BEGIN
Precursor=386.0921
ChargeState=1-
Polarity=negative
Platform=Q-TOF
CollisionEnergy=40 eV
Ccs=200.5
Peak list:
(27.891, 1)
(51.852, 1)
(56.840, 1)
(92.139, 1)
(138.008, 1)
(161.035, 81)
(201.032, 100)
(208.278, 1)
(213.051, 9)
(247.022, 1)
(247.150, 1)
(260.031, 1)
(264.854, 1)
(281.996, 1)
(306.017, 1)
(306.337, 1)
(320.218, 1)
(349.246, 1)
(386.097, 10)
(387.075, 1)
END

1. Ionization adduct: [M-H]-
2. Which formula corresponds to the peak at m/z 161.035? C8H5N2O2-
3. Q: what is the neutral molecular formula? C19H18ClN3O4
4. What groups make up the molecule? amide, alcohol, benzene ring, pyrimidine, aryl chloride
5. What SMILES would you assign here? O=C(Cn1c(=O)[nH]c(=O)c2ccccc21)N(CCO)Cc1ccc(Cl)cc1
